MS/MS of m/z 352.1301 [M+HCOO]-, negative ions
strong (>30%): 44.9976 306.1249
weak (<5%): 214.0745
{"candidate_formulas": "C18H17N3O2 (-0.6 ppm), C8H15F2N9O2 (+0.7 ppm), C10H21N5O4S (+1.5 ppm); 16 CHNOPSFCl formulas within 5 ppm", "formula": "C18H17N3O2", "smiles": "Cc1ccc(-c2cc(CC(=O)NCc3cccnc3)no2)cc1", "instrument": "Orbitrap ID-X", "collision_energy": "NCE 15"}
